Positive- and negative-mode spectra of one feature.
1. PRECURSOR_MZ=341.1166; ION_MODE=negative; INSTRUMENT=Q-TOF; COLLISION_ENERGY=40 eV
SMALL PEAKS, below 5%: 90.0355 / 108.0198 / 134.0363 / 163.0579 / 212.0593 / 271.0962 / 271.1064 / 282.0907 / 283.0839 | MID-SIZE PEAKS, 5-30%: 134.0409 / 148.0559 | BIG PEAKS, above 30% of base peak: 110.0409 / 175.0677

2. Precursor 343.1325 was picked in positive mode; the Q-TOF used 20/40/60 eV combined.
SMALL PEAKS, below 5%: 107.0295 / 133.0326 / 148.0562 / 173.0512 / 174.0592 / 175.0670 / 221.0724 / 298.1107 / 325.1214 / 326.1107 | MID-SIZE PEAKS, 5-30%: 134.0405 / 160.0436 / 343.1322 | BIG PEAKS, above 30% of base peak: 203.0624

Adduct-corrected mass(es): 342.1239 from 341.1166 as [M-H]-; 342.1252 from 343.1325 as [M+H]+.
FORMULA	C16H15FN6O2
FRAGMENTS	from the [M+H]+ precursor, 298.1107 C15H13FN5O+; 203.0624 C11H8FN2O+; 160.0436 C9H5FN2+
NAME	N-[1-(carbamoylmethyl)-1H-pyrazol-4-yl]-1-(4-fluorophenyl)-5-methyl-1H-pyrazole-3-carboxamide
SMILES	Cc1cc(C(=O)Nc2cnn(CC(N)=O)c2)nn1-c1ccc(F)cc1
